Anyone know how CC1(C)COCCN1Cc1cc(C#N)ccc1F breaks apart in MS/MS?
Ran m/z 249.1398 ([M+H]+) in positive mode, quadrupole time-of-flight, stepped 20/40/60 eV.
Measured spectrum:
M/Z: 107.029, 108.027, 134.040, 148.056, 177.083, 249.140
Height: 29, 5, 100, 2, 61, 17
Collision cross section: 158.8
